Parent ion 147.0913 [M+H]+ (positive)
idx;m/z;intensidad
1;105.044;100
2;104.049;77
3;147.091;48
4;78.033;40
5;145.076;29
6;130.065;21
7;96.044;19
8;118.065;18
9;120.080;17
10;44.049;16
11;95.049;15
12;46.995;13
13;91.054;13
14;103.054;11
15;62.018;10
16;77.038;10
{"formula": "C9H10N2", "fragments": "105.044 C6H5N2+; 104.049 C7H6N+; 78.033 C5H4N+", "class": "Organoheterocyclic compounds / Pyridines and derivatives", "groups": "pyridine", "smiles": "c1cncc(C2=NCCC2)c1", "name": "Myosmine", "instrument": "Orbitrap ID-X", "collision_energy": "NCE 60"}
